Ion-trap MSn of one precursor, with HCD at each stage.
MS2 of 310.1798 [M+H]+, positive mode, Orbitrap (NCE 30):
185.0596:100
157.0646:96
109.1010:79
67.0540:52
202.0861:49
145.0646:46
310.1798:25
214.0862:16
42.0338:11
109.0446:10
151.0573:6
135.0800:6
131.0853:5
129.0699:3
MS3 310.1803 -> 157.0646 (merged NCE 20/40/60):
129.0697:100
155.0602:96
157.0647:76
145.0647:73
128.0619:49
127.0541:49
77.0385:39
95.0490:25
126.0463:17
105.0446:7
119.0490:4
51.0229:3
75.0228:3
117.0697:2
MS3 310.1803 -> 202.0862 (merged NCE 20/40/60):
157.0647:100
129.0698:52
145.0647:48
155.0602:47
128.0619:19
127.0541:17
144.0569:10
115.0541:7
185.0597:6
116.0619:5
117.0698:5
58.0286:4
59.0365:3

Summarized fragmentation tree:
C20H24NO2+ -(C9H15NO)-> C11H9O+
C20H24NO2+ -(C8H12)-> C12H12NO2+
Formula: C20H23NO2
Smiles: O=C(COc1ccc2ccccc2c1)NCCC1=CCCCC1
